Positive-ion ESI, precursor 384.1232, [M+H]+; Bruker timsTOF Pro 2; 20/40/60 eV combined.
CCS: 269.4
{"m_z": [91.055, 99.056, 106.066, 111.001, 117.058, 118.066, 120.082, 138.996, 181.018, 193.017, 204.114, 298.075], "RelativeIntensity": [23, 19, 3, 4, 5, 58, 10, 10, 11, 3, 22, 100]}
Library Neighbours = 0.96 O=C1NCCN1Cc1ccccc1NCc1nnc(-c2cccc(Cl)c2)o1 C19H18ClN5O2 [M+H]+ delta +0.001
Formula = C19H18ClN5O2
Rdbe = 13
Smiles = c1cc(Cl)ccc1-c1nnc(CNc2ccccc2CN2CCNC2=O)o1
